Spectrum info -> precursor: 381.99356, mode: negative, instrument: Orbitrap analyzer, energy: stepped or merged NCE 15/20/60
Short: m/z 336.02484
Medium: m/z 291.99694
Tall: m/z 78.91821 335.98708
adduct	[M+HCOO]-
formula	C14H12BrNO4
fragments	335.98708 C14H11BrNO4-, 291.99694 C13H11BrNO2-, 78.91821 Br-
neutral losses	CH2O2 (formic acid from the adduct) to 335.98708
smiles	O=C(CCc1ccco1)Nc1cc(Br)cc(C(=O)O)c1
